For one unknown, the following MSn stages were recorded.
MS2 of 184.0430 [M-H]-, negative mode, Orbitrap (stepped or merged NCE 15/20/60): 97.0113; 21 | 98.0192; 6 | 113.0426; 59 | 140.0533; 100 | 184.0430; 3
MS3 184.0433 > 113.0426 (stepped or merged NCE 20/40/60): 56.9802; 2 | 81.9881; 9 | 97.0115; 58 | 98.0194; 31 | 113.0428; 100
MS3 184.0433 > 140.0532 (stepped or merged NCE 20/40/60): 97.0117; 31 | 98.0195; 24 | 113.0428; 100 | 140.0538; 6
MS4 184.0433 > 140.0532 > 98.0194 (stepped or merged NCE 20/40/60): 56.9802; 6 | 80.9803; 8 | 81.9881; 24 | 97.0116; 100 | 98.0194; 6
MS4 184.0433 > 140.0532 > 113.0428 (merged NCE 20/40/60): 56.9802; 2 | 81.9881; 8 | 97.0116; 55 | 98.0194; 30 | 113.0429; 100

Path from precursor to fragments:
C8H10NO2S- -(CO2)-> C7H10NS- -(C2H4N)-> C5H6S-
C8H10NO2S- -(CO2)-> C7H10NS- -(CHN)-> C6H9S-
formula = C8H11NO2S
smiles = CC(C)(C)c1ncsc1C(=O)O
name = 4-tert-butyl-1,3-thiazole-5-carboxylic acid
